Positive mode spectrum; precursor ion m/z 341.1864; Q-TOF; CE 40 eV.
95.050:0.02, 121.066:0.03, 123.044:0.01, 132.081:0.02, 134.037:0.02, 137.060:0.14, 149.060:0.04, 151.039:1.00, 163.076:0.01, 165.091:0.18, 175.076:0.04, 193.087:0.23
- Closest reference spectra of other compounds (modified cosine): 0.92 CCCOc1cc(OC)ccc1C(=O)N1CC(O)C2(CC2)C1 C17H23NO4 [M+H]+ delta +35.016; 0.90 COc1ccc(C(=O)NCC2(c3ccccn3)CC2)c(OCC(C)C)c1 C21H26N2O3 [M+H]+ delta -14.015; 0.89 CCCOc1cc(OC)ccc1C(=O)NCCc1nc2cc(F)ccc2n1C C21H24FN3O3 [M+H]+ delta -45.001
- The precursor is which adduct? [M+H]+
- Possible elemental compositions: C12H26ClFN6O2 (+0.4 ppm), C20H24N2O3 (+1.3 ppm), C15H27F3N2OS (-1.5 ppm), C11H29N6O2PS (-5.6 ppm); 42 CHNOPSFCl formulas within 10 ppm
- Formula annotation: C20H24N2O3
- Give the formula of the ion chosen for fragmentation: C20H25N2O3+
- Which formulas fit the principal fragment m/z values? 193.087 C11H13O3+, 165.091 C10H13O2+, 151.039 C8H7O3+, 149.060 C9H9O2+, 137.060 C8H9O2+
- Detected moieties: amide; methoxy; benzene ring; pyridine
- Any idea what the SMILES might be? CCCOc1cc(OC)ccc1C(=O)NCC1(c2ccccn2)CC1
